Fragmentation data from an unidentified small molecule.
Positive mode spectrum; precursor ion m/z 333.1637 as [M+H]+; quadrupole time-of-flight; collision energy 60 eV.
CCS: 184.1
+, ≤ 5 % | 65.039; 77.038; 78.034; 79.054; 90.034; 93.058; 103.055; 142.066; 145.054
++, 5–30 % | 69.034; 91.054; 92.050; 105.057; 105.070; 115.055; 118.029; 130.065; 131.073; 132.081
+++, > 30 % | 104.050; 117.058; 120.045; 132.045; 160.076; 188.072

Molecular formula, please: C18H24N2O2S
SMILES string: CC1(C)CCN(C(=O)c2ccc(N3CCCC3=O)cc2)CCS1
Assigned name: 1-[4-(7,7-dimethyl-1,4-thiazepane-4-carbonyl)phenyl]pyrrolidin-2-one
